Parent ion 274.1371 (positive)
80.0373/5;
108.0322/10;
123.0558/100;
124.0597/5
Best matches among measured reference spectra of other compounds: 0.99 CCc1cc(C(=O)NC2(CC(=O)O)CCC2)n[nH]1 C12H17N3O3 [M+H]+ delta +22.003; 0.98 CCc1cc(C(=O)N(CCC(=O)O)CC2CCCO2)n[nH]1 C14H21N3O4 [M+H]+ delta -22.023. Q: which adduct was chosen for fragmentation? [M+H]+. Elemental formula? C12H17F2N3O2. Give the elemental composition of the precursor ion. C12H18F2N3O2+. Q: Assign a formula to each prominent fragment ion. 123.0558 C6H7N2O+; 108.0322 C5H4N2O+; 80.0373 C4H4N2+. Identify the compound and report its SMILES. CCc1cc(C(=O)N2CCC(F)(F)C(CO)C2)[nH]n1. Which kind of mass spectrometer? Bruker timsTOF Pro 2. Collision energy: 60 eV.
